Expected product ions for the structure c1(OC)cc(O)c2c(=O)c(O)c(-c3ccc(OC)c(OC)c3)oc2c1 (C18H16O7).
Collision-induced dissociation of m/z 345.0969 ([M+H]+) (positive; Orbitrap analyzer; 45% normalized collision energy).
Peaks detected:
strong (>30%): 329.0656 [C17H13O7+] 345.0967 [C18H17O7+]
medium (5-30%): 153.0542 165.0543 [C9H9O3+] 167.0337 [C8H7O4+] 179.0336 [C9H7O4+] 208.0366 [C10H8O5+] 284.0680 [C16H12O5+] 285.0759 [C16H13O5+] 300.0628 [C16H12O6+] 301.0709 [C16H13O6+] 312.0630 [C17H12O6+] 313.0710 [C17H13O6+] 314.0787 [C17H14O6+] 330.0736 [C17H14O7+]
weak (<5%): 146.0357 [C9H6O2+] 283.0602 [C16H11O5+] 302.0783 [C16H14O6+] 311.0553 [C17H11O6+] 315.0502 [C16H11O7+]
